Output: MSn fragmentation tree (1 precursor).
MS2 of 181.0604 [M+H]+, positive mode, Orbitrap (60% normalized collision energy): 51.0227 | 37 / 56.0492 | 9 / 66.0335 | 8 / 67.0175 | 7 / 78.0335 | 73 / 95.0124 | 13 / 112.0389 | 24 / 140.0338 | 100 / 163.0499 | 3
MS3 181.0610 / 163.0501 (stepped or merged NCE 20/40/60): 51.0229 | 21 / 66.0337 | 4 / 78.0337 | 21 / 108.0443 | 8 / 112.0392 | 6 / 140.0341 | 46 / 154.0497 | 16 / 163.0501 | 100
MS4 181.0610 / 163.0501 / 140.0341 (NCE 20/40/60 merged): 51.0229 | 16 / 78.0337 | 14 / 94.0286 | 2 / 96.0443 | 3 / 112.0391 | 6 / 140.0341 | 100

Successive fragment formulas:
C8H9N2O3+, minus H2O gives C8H7N2O2+
FORMULA: C8H8N2O3
SMILES: c1cc(C(=O)NC)ncc1C(=O)O
NAME: 6-(methylcarbamoyl)pyridine-3-carboxylic acid
